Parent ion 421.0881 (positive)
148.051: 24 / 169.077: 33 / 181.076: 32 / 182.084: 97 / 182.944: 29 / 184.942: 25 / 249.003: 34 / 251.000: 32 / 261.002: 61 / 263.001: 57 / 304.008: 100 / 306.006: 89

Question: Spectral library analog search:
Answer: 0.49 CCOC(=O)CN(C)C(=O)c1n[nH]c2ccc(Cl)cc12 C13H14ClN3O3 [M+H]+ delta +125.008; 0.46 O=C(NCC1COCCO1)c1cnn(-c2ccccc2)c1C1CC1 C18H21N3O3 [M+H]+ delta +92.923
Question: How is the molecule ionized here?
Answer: [M+H]+
Question: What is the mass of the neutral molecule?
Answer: 420.0797
Question: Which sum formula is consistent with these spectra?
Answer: C18H21BrN4O3
Question: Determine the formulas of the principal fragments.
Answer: 304.008 C13H11BrN3O+; 261.002 C12H10BrN2+; 182.084 C12H10N2+
Question: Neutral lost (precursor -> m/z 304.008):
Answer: C5H11NO2
Question: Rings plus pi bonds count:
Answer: 10
Question: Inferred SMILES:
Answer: COC(=O)CCCNC(=O)N1CCc2[nH]cnc2C1c1ccc(Br)cc1
Question: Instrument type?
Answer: Bruker timsTOF Pro 2
Question: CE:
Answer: 40 eV
Question: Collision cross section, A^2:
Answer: 194.0
